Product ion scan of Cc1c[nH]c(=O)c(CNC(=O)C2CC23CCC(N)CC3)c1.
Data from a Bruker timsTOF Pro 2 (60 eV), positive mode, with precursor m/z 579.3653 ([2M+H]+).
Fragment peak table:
faint (<5%): 79.0550 [C6H7+] 84.0447 [C4H6NO+] 93.0696 [C7H9+] 94.0659 [C6H8N+] 107.0868 [C8H11+] 110.0615 [C6H8NO+] 151.1254 [C9H15N2+] 152.1176 | moderate (5-30%): 135.0811 [C9H11O+] 139.0870 [C7H11N2O+] 152.1091 [C9H14NO+] 169.1327 272.1779 [C16H22N3O+] 273.1608 290.1876 [C16H24N3O2+] | intense (>30%): 122.0607 [C7H8NO+]
